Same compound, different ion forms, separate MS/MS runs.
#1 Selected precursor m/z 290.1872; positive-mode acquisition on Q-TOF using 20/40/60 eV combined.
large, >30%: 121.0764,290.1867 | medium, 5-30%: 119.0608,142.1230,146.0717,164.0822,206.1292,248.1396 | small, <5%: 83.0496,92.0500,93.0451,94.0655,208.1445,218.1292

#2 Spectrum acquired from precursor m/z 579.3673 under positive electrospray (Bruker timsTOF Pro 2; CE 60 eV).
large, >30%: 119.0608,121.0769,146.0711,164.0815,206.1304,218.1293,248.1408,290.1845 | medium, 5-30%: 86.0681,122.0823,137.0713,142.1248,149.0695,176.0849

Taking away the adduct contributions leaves 289.1799 from 290.1872 as [M+H]+, 289.1800 from 579.3673 as [2M+H]+.
Formula: C16H23N3O2
Fragments: from the [2M+H]+ precursor, 218.1293 C12H16N3O+; 206.1304 C11H16N3O+; 164.0815 C8H10N3O+; 121.0769 C7H9N2+; 119.0608 C7H7N2+
Smiles: C1(N(C(=O)c2ccnc(C3CC3)n2)C(C)C)CCOCC1
